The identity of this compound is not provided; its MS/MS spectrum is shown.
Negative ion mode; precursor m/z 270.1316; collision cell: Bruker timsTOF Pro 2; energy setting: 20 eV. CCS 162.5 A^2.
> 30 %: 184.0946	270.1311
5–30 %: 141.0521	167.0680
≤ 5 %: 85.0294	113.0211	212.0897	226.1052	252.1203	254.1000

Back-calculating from [M-H]-, 270.1316 + 1.0073 yields a neutral mass of 271.1389 Da.
With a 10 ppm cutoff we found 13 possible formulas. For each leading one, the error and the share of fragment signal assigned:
C9H17N7O3 -1.5 ppm, 5%
C14H19F2NO2 +1.8 ppm, 100%
C8H21N3O7 +3.4 ppm, 31%
C9H20ClF2N5 +5.0 ppm, 5%
C7H16F3N7O +7.5 ppm, 91%
Fragments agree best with C14H19F2NO2, which has 5 rings plus double bonds and a +1.8 ppm error.
Diagnostic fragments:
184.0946 C10H12F2N-, loss of C4H6O2
167.0680 C10H9F2-, loss of C4H9NO2
141.0521 C8H7F2-, loss of C6H11NO2
113.0211 C6H3F2-, loss of C8H15NO2
Bond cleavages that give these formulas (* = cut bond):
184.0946 *NC(C)CCc1ccc(F)c(F)c1
167.0680 *C(C)CCc1ccc(F)c(F)c1
141.0521 *CCc1ccc(F)c(F)c1
113.0211 *c1ccc(F)c(F)c1
What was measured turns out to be c1cc(CCC(C)NC(=O)C(C)(C)O)cc(F)c1F, i.e. C14H19F2NO2.
